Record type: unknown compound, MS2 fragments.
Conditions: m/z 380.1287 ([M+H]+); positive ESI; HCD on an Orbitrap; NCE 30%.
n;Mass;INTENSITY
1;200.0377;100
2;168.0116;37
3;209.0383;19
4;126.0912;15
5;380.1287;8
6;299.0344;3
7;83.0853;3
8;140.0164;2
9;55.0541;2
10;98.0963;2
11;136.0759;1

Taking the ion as [M+H]+, the neutral mass is 380.1287 - 1.0073 = 379.1214 Da.
Got 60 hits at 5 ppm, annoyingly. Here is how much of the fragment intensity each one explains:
C14H22FN3O6S +0.2 ppm, 98%
C10H21N9O3S2 +1.4 ppm, 98%
C17H21N3O5S +3.2 ppm, 98%
C15H18FN7O2S -3.3 ppm, 98%
The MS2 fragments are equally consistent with C17H21N3O5S and with C10H21N9O3S2; C17H21N3O5S is the formula (+3.2 ppm, RDBE 9).
Fragment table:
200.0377 C8H10NO3S+, loss of C9H12N2O2
168.0116 C7H6NO2S+, loss of C10H16N2O3
126.0912 C7H12NO+, loss of C10H10N2O4S
Likely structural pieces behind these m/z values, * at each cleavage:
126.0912 *C(=O)N1CCCCCC1
This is METHYL [3-(1-AZEPANYLCARBONYL)-4,4-DIOXIDO-1H-4,1,2-BENZOTHIADIAZIN-1-YL]ACETATE (C17H21N3O5S): COC(=O)CN1N=C(C(=O)N2CCCCCC2)S(=O)(=O)c2ccccc21
